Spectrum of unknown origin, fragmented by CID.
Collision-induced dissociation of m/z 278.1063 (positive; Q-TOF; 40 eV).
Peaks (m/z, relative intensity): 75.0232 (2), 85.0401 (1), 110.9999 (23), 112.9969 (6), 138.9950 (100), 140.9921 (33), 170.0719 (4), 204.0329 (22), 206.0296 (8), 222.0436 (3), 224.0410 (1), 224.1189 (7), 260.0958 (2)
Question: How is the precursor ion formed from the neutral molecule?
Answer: [M+H]+
Question: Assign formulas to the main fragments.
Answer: 224.1189 C14H14N3+; 222.0436 C10H9ClN3O+; 204.0329 C10H7ClN3+; 170.0719 C10H8N3+; 138.9950 C7H4ClO+; 110.9999 C6H4Cl+
Question: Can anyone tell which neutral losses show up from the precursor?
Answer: C4H8 (butene) to 222.0436
Question: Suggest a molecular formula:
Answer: C14H16ClN3O
Question: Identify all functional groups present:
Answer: amide; benzene ring; imidazole; aryl chloride
Question: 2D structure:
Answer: CC(C)Cn1ccnc1NC(=O)c1ccccc1Cl
